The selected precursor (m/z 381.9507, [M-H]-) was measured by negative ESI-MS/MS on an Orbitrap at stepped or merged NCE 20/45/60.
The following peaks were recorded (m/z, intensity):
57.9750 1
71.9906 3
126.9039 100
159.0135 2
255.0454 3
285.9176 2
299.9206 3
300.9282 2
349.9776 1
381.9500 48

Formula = C13H10IN3OS
Fragments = 299.9206 C9H5IN2S-; 126.9039 I-
Diagnostic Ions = 126.9039 = iodide
Rdbe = 10
Class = Azoles / Thiazoles
Groups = lactam, benzene ring, thiazole
Smiles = CC1=NN(c2nc(-c3ccc(I)cc3)cs2)C(=O)C1
